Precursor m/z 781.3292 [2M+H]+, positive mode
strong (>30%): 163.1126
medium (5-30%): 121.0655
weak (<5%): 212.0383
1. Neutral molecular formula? C20H26N2O4S
2. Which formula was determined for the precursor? C40H53N4O8S2+
3. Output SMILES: CCCOc1ccc(CNC(=O)c2cc(S(=O)(=O)NC)ccc2C)c(C)c1
4. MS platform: Bruker timsTOF Pro 2
5. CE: 40 eV
6. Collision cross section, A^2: 276.4
